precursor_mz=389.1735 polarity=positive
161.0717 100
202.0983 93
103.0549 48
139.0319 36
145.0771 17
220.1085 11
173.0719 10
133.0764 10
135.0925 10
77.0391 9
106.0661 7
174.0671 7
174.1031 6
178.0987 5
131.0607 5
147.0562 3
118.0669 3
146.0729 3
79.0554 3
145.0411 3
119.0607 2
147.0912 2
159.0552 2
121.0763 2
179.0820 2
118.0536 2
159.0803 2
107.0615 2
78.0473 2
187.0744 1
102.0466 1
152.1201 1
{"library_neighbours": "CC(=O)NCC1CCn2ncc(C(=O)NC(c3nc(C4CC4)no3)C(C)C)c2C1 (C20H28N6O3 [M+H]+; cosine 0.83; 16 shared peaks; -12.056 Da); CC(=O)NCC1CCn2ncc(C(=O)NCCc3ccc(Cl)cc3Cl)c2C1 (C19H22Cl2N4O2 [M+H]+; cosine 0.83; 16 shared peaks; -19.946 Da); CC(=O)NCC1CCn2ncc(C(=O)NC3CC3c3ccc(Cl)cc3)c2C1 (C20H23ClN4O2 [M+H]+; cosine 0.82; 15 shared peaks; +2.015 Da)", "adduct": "[M+H]+", "formula": "C20H25ClN4O2", "precursor_ion": "C20H26ClN4O2+", "diagnostic_ions": "77.0391 = phenyl", "smiles": "CC(=O)NCC1CCn2ncc(C(=O)N(C)C(C)c3cccc(Cl)c3)c2C1", "instrument": "Bruker timsTOF Pro 2", "collision_energy": "60 eV", "ccs": "193.6"}
